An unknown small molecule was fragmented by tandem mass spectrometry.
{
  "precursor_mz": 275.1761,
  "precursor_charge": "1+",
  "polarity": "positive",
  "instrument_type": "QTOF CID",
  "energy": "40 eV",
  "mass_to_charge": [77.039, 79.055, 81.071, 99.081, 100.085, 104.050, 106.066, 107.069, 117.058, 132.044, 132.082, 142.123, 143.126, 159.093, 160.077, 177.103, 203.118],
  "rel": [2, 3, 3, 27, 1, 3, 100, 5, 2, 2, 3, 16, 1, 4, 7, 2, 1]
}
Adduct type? [M+H]+. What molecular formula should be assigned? C16H22N2O2. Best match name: 3-{[1-(oxolan-2-yl)ethyl]amino}-1-phenylpyrrolidin-2-one. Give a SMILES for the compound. CC(NC1CCN(c2ccccc2)C1=O)C1CCCO1.
